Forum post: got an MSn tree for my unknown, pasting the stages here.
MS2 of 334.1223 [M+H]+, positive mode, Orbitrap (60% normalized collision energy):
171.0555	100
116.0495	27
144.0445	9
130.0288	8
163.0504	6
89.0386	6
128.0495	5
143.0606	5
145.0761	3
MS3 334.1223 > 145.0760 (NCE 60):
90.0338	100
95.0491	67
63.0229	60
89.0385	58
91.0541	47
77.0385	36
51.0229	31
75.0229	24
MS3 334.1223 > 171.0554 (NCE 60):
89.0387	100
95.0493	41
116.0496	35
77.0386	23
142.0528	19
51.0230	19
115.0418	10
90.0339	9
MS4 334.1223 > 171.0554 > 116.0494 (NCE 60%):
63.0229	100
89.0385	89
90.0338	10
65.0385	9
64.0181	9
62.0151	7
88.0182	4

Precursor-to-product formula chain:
C16H20N3O3S+ -(C7H11NO3S)-> C9H9N2+
C16H20N3O3S+ -(C6H13NO2S)-> C10H7N2O+ -(C2HNO)-> C8H6N+
- Formula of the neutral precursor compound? C16H19N3O3S
- Propose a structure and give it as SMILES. O=C(NCC1CCCS(=O)(=O)C1)c1ccnn1-c1ccccc1
